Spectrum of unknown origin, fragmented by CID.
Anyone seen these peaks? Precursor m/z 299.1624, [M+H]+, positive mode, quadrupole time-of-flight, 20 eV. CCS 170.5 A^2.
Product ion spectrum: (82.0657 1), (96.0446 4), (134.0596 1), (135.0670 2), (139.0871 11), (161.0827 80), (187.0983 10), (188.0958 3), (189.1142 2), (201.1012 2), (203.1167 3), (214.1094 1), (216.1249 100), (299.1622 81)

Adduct [M+H]+ -> M = 299.1624 - 1.0073 = 298.1551 Da
We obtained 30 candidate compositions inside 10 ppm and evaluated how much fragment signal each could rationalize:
C13H23N4O2P -2.5 ppm, 94%
C15H18N6O +3.1 ppm, 100%
C14H22N2O5 +7.6 ppm, 96%
Formula C15H18N6O matches the most product ion signal (+3.1 ppm, 10 rings plus double bonds).
Fragment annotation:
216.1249 C11H14N5+, loss of C4H5NO
187.0983 C10H11N4+, loss of C5H8N2O
161.0827 C8H9N4+, loss of C7H10N2O
139.0871 C7H11N2O+, loss of C8H8N4
96.0446 C5H6NO+, loss of C10H13N5
Annotated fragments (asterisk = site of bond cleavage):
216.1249 *CN1CCN(c2ccc(C#N)c(N)n2)CC1
96.0446 *Cc1cc(C)no1
Best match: Cc1cc(CN2CCN(c3ccc(C#N)c(N)n3)CC2)on1 [C15H18N6O]
Isomeric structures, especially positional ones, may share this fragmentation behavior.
